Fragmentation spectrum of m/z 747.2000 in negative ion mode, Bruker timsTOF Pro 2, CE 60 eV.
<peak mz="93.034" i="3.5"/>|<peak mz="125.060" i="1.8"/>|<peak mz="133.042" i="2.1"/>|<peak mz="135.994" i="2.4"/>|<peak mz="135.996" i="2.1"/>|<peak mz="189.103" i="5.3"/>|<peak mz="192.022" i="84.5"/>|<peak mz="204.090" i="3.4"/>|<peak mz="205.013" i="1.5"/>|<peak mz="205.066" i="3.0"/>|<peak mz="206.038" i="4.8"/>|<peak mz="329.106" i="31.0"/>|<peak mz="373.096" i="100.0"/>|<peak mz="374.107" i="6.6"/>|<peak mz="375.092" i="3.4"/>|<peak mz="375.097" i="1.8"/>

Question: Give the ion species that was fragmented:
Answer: [2M-H]-
Question: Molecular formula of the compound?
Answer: C19H19ClN2O4
Question: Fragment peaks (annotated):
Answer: 373.096 C19H18ClN2O4-, 329.106 C18H18ClN2O2-, 192.022 C10H7ClNO-
Question: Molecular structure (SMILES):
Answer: Cc1nc(CNC(=O)C2CC3(C2)CC3C(=O)O)oc1-c1ccc(Cl)cc1
Question: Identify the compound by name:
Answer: 5-({[5-(4-chlorophenyl)-4-methyl-1,3-oxazol-2-yl]methyl}carbamoyl)spiro[2.3]hexane-1-carboxylic acid
